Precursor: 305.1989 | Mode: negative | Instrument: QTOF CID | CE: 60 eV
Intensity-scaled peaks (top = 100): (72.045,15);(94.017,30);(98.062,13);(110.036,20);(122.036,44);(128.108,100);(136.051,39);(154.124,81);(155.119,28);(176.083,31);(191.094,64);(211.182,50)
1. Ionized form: [M-H]-
2. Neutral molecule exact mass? 306.2056
3. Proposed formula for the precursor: C16H25N4O2-
4. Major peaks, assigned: 211.182 C12H23N2O-; 191.094 C9H11N4O-; 154.124 C9H16NO-; 128.108 C7H14NO-; 122.036 C5H4N3O-
5. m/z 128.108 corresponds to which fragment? C7H14NO-
6. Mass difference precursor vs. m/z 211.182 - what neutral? C4H2N2O
7. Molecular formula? C16H26N4O2
8. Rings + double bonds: 6
9. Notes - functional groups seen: amide; piperidine; pyrazole
10. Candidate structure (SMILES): CC(C(=O)NC1CCN(C(=O)c2cn[nH]c2)CC1)C(C)(C)C
